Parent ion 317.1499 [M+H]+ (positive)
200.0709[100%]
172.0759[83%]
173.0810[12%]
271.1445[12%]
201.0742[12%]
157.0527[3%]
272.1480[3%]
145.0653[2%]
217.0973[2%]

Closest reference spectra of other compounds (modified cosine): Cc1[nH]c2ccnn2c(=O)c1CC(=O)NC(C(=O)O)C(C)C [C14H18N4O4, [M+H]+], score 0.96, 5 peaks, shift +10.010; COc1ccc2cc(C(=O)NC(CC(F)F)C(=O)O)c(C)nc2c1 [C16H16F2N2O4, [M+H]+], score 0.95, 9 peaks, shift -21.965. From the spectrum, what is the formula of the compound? C17H20N2O4. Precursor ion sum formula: C17H21N2O4+. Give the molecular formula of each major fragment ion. 271.1445 C16H19N2O2+; 200.0709 C12H10NO2+; 172.0759 C11H10NO+; 157.0527 C10H7NO+. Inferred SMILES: C(=O)(O)C(NC(=O)c1cc2ccc(OC)cc2nc1C)C(C)C. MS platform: Bruker timsTOF Pro 2. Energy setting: 40 eV. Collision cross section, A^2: 180.1.
